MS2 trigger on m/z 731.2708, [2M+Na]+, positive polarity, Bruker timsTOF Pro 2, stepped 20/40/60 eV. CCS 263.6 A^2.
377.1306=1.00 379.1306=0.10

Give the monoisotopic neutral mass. 354.1402
Molecular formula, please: C20H22N2O2S
